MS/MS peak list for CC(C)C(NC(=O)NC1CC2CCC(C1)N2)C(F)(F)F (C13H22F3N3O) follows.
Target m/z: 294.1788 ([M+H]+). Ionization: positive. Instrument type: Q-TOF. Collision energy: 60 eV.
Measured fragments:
67.055	6	C5H7+
68.050	6	C4H6N+
77.039	52	C6H5+
82.065	16	C5H8N+
84.081	8	C5H10N+
91.055	47	C7H7+
93.070	26	C7H9+
110.097	100	C7H12N+
CCS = 167.3
